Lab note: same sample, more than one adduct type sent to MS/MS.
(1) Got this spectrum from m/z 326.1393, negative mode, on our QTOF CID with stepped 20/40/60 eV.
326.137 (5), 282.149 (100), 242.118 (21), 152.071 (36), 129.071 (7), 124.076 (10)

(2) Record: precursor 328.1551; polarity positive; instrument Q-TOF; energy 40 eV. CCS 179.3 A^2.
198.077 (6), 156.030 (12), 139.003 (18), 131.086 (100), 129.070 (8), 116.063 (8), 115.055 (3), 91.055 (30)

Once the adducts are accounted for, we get 327.1466 from 326.1393 as [M-H]-; 327.1478 from 328.1551 as [M+H]+.
Molecular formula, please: C19H21NO4
MS2 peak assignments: from the [M-H]- precursor, 282.149 C18H20NO2-; 242.118 C15H16NO2-; 152.071 C8H10NO2-; 129.071 C10H9-; 124.076 C7H10NO-
Structure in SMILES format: CCCN(C(=O)c1cc(C(=O)O)co1)C1CCc2ccccc2C1
